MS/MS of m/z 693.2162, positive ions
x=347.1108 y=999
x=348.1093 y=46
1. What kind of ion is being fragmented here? [2M+H]+
2. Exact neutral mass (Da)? 346.1041
3. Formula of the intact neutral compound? C17H13F3N4O
4. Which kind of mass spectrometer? Bruker timsTOF Pro 2
5. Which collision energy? 40 eV
6. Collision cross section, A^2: 286.7
